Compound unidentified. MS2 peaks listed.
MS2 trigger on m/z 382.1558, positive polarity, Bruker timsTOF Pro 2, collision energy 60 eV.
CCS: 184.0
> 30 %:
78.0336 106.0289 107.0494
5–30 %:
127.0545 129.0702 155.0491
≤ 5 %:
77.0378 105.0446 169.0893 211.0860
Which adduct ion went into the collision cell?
[M+H]+
Mass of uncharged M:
381.1477
Q: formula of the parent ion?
C24H20N3O2+
Note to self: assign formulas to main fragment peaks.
127.0545 C10H7+; 106.0289 C6H4NO+; 78.0336 C5H4N+
Formula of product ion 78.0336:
C5H4N+
Precursor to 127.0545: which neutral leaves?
C14H13N3O2
What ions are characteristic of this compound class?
77.0378 = phenyl
What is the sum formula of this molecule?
C24H19N3O2
Double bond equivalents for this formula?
17
functional_groups:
amide, benzene ring, pyridine
Proposed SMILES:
O=C(Nc1ccc(CNC(=O)c2cccc3ccccc23)cc1)c1ccncc1
